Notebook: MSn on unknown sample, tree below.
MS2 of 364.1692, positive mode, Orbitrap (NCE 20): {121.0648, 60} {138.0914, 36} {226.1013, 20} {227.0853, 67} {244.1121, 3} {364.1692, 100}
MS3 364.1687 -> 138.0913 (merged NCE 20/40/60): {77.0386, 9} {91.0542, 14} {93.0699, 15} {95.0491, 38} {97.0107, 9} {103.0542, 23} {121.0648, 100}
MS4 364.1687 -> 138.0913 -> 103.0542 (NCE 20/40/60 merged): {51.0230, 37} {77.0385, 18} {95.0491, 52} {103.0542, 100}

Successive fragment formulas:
C18H26N3O3S+ -(C10H14N2O2S)-> C8H12NO+ -(H5NO)-> C8H7+
Ion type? [M+H]+
What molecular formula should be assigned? C18H25N3O3S
Classification: Organoheterocyclic compounds > Biotin and derivatives
What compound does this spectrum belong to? Biotinyl tyramide
SMILES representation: C1SC(CCCCC(=O)NCCc2ccc(O)cc2)C2NC(=O)NC12
